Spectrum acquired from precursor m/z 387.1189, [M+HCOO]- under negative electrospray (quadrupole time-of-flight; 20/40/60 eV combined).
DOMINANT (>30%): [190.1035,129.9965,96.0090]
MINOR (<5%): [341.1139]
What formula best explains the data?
C16H20F2N2O2S
Proposed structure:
NC(=O)CSCC(=O)NCC1(c2c(F)cccc2F)CCCC1
